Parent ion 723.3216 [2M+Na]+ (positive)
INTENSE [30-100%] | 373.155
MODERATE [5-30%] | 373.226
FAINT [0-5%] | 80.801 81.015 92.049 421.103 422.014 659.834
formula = C18H26N2O3S
rdbe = 7
name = 2-[1-(propane-2-sulfonyl)piperidine-4-carbonyl]-1,2,3,4-tetrahydroisoquinoline
smiles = CC(C)S(=O)(=O)N1CCC(C(=O)N2CCc3ccccc3C2)CC1
instrument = Bruker timsTOF Pro 2
collision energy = 60 eV
ccs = 264.5
